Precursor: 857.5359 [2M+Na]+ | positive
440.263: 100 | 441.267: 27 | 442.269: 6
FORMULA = C22H35N5O3
FRAGMENTS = 440.263 C22H35N5NaO3+
RDBE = 8
INSTRUMENT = Bruker timsTOF Pro 2
COLLISION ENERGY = 40 eV
CCS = 285.6
